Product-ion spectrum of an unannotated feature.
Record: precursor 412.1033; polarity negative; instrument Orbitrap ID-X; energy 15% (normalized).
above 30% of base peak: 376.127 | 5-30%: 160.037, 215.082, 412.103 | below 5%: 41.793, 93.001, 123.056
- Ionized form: [M+Cl]-
- what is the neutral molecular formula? C19H18F3N3O2
- Substructures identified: lactam; urea; benzene ring; trifluoromethyl
- Predicted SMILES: O=C(NCC1CC(=O)N(c2ccccc2)C1)Nc1ccccc1C(F)(F)F
